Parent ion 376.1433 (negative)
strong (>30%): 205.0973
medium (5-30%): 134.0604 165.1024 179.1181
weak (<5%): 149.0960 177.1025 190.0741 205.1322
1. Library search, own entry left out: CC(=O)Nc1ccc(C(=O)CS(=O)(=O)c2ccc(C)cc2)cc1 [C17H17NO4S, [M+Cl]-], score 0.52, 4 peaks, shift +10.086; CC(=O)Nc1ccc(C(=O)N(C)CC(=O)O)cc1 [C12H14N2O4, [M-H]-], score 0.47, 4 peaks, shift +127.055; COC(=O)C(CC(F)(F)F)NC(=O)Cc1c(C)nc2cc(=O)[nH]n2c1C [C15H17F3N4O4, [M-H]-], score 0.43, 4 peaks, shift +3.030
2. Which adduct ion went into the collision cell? [M+Cl]-
3. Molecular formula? C19H23N3O3
4. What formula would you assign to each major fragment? 205.0973 C11H13N2O2-, 179.1181 C10H15N2O-
5. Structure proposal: CC(=O)c1cccc(NC(=O)Cn2c(C)nc(C(C)(C)C)cc2=O)c1
6. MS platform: Orbitrap ID-X
7. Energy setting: NCE 60
